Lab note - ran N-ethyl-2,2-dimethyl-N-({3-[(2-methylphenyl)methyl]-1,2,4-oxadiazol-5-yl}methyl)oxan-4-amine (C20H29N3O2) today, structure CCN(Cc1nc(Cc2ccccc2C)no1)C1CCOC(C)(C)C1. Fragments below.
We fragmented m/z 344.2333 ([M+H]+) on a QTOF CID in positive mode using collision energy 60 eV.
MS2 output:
93.0448;100 122.0715;91[C6H8N3+] 114.0915;73[C6H12NO+] 86.0963;69[C5H12N+] 85.0646;54[C5H9O+] 113.0192;31 136.0867;29[C7H10N3+] 120.0555;28[C6H6N3+] 105.0698;27[C8H9+] 83.0854;24[C6H11+] 109.0636;19[C7H9O+] 134.0711;16[C7H8N3+] 95.0603;15 79.0541;11[C6H7+]
CCS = 184.1
